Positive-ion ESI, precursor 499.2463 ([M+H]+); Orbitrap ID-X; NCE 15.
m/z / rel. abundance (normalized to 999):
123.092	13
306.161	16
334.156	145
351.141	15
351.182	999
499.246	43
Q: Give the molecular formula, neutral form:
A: C28H30N6O3
Q: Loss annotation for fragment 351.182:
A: C8H8N2O
Q: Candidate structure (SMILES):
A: CNc1cccc(NC(=O)NC2N=C(c3ccccn3)c3ccccc3N(CC(=O)C(C)(C)C)C2=O)c1
Q: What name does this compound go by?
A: Sograzepide
